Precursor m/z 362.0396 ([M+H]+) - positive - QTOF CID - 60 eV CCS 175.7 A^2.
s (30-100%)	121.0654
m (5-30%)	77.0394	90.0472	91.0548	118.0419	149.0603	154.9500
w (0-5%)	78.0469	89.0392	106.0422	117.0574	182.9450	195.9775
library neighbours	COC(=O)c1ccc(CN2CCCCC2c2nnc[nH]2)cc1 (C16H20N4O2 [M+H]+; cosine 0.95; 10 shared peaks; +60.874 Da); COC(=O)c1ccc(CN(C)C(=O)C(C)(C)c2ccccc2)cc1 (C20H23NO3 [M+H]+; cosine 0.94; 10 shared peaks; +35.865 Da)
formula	C17H16BrNO3
fragments	154.9500 C6H4Br+; 149.0603 C9H9O2+; 121.0654 C8H9O+; 118.0419 C8H6O+; 91.0548 C7H7+; 90.0472 C7H6+; 89.0392 C7H5+; 77.0394 C6H5+
smiles	COC(=O)c1ccc(CN(C)C(=O)c2ccccc2Br)cc1
